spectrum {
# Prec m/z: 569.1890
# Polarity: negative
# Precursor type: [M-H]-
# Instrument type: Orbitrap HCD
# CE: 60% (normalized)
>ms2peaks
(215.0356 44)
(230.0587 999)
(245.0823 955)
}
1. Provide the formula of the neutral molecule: C26H34O14
2. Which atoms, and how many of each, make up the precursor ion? C26H33O14-
3. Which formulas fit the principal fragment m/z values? 245.0823 C14H13O4-; 230.0587 C13H10O4-
4. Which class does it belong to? Organic oxygen compounds / Organooxygen compounds
5. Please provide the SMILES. COc1cc(OC2OC(COC3OC(CO)C(O)C(O)C3O)C(O)C(O)C2O)c2c(O)c(C(C)=O)c(C)cc2c1
6. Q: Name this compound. Torachrysone gentiobioside
7. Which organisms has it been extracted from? Senna tora
